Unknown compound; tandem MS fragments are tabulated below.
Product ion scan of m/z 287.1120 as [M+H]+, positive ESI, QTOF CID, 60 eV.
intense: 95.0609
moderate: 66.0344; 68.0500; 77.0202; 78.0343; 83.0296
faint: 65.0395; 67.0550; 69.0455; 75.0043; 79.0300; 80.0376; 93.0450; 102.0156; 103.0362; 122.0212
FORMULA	C12H13F3N4O
SMILES	Cc1ccn(Cc2nc(C3(C(F)(F)F)CCC3)no2)n1
